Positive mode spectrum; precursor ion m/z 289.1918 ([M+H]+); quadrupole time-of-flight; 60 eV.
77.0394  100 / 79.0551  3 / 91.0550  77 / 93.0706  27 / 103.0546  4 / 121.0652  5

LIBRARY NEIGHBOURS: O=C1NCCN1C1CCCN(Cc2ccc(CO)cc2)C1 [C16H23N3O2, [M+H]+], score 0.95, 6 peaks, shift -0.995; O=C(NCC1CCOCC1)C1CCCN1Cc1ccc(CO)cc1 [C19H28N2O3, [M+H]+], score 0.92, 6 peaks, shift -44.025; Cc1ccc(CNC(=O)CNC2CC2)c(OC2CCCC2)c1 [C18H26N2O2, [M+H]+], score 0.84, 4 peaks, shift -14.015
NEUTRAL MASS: 288.1838
FORMULA: C17H24N2O2
GROUPS: amide; alcohol; tertiary amine; benzene ring; pyrrolidine
SMILES: O=C(NC1CCN(Cc2ccc(CO)cc2)C1)C1CCC1
